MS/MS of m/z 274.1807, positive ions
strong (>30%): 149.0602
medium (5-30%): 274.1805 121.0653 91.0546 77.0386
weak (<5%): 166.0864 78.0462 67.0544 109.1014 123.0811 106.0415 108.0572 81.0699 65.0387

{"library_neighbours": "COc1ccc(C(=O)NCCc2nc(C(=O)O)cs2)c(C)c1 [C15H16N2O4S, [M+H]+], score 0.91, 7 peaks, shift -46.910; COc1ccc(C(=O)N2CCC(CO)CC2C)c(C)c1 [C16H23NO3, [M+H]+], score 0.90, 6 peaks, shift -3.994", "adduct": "[M+H-H2O]+", "candidate_formulas": "C10H25N7OS (-0.5 ppm), C17H25NO3 (+1.9 ppm), C15H27F2NS (+2.6 ppm), C10H22FN7O2 (+7.2 ppm); 9 CHNOPSFCl formulas within 10 ppm", "formula": "C17H25NO3", "diagnostic_ions": "77.0386 = phenyl", "smiles": "COc1ccc(C(=O)NCC2(O)CCCCCC2)c(C)c1", "instrument": "Bruker timsTOF Pro 2", "collision_energy": "stepped 20/40/60 eV", "ccs": "166.5"}
